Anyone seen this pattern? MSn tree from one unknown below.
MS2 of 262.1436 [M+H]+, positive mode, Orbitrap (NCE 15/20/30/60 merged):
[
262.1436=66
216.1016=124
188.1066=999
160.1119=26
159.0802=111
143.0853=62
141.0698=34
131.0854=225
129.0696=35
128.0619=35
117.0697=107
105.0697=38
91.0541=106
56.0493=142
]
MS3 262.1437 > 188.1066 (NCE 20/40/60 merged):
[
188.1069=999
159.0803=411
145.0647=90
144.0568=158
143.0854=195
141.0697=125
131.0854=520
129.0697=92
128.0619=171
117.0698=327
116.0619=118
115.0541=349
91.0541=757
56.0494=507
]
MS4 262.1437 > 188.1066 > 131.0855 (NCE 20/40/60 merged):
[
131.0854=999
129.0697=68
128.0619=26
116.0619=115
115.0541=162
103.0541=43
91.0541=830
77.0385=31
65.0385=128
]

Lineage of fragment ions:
C15H20NO3+ -(C3H6O2)-> C12H14NO+ -(C2H3NO)-> C10H11+
Q: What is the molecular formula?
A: C15H19NO3
Q: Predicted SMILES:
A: c1ccc(C2CC(=O)N(CC(=O)OCC)C2C)cc1
